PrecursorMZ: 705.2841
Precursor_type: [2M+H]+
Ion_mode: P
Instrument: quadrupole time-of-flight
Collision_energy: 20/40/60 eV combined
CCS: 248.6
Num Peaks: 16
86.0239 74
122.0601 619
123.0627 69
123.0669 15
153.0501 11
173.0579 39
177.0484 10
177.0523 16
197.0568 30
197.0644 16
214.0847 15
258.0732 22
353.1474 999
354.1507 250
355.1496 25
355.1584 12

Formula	C18H19F3N2O2
Smiles	Cc1ccc(C(=O)N2CC(O)CC2c2cccc(C(F)(F)F)c2)n1C
